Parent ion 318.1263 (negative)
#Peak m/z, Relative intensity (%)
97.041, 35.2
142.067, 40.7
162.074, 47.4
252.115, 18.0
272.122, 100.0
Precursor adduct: [M+HCOO]-
Give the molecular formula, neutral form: C12H17F2N3O2
Product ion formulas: 272.122 C12H16F2N3O2-; 252.115 C12H15FN3O2-; 162.074 C7H10F2NO-; 142.067 C7H9FNO-; 97.041 C4H5N2O-
Structure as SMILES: Cc1noc(CCNC(=O)C2CCC(F)(F)CC2)n1
So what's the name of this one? 4,4-difluoro-N-[2-(3-methyl-1,2,4-oxadiazol-5-yl)ethyl]cyclohexane-1-carboxamide
Instrument: Bruker timsTOF Pro 2
Which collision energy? 20/40/60 eV combined
CCS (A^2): 175.2
